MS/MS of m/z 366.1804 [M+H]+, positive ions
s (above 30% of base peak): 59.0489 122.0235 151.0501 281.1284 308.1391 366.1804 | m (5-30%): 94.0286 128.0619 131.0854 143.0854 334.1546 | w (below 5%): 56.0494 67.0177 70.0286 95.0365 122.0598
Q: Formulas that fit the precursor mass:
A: C15H24N7O2P (+0.6 ppm), C21H23N3O3 (-2.2 ppm), C19H22F3N3O (+4.5 ppm); 28 CHNOPSFCl formulas within 5 ppm
Q: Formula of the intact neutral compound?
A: C21H23N3O3
Q: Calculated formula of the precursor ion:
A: C21H24N3O3+
Q: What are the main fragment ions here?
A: 308.1391 C18H18N3O2+, 281.1284 C17H17N2O2+, 151.0501 C7H7N2O2+, 122.0235 C6H4NO2+, 59.0489 C3H7O+
Q: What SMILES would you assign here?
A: COCCOc1cc(C(=O)N2CCC(C#N)(c3ccccc3)CC2)ccn1
Q: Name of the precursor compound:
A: 1-[2-(2-methoxyethoxy)pyridine-4-carbonyl]-4-phenylpiperidine-4-carbonitrile
Q: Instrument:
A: Orbitrap ID-X, MSn scans merged into one pseudo-MS2
Q: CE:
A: merged NCE 20/30/40/60
